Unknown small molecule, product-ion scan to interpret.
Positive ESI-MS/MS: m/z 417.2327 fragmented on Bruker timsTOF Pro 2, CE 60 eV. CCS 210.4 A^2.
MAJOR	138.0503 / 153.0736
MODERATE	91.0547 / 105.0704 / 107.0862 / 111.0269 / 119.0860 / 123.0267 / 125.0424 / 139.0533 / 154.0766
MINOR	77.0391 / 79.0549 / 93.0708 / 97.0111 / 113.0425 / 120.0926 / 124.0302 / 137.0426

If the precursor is [M+H]+, then M = 417.2327 - 1.0073 = 416.2254 Da.
Accurate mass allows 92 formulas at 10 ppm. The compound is C22H32N4O2S (+2.0 ppm, 9 rings plus double bonds).
Fragment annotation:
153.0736 C9H13S+, loss of C13H20N4O2
138.0503 C8H10S+, loss of C14H23N4O2
125.0424 C7H9S+, loss of C15H24N4O2
123.0267 C7H7S+, loss of C15H26N4O2
Parts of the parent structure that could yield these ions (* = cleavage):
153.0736 *Cc1ccc(C(C)(C)C)s1
138.0503 *c1ccc(C(C)(C)C)s1
Annotation: O=c1cc(N2CCOCC2)cnn1C1CCCN(Cc2ccc(C(C)(C)C)s2)C1, C22H32N4O2S
